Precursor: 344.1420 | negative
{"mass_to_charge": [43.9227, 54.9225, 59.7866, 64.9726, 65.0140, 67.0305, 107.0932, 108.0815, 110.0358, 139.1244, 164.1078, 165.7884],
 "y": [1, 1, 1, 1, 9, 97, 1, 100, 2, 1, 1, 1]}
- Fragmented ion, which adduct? [M-H]-
- exact_mass_neutral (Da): 345.1489
- Possible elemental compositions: C18H20FN3O3 (+1.2 ppm), C15H24ClF4NO (+3.0 ppm), C14H29Cl2NO4 (+5.5 ppm), C13H29ClNO5P (+6.1 ppm), C26H19N (-7.2 ppm); 56 CHNOPSFCl formulas within 10 ppm
- Formula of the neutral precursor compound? C18H20FN3O3
- Fragment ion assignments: 67.0305 C3H3N2-; 65.0140 C3HN2-
- Which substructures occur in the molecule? carboxylic acid; amide; benzene ring; pyrazole; aryl fluoride
- 2D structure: O=C(NCC(C(=O)O)c1ccc(F)cc1)c1ccnn1C1CCCC1
- MS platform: Bruker timsTOF Pro 2
- Collision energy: 60 eV
- CCS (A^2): 184.3
